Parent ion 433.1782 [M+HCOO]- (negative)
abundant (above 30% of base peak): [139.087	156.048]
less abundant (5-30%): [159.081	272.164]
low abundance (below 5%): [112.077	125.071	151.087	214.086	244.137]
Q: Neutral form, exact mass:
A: 388.1821
Q: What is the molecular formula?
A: C21H28N2O3S
Q: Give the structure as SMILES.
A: COc1ccc2c(c1)CCCC2CC(=O)N1CSCC1C(=O)NCC1CC1
Q: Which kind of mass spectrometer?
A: Bruker timsTOF Pro 2
Q: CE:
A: 60 eV
Q: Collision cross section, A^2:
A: 201.2
